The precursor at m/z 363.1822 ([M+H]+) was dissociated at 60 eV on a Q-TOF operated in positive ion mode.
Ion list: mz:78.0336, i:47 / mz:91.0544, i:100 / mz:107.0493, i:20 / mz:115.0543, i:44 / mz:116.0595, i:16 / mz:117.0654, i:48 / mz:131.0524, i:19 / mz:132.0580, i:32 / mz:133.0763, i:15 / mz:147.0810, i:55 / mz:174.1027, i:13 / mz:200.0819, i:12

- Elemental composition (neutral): C21H22N4O2
- Top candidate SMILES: CCc1c(C(=O)NC2CCc3c(OC)cccc32)cnn1-c1ccccn1
